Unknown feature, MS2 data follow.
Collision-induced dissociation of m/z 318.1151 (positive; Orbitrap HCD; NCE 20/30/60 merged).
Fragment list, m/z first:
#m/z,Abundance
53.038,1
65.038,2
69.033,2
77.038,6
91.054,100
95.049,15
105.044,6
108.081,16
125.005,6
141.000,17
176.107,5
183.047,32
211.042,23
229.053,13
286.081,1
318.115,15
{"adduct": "[M+H]+", "diagnostic_ions": "91.054 = benzyl/tropylium; 77.038 = phenyl", "formula": "C17H19NO3S", "groups": "amide; benzene ring", "smiles": "O=C(CCCS(=O)(=O)c1ccccc1)NCc1ccccc1"}
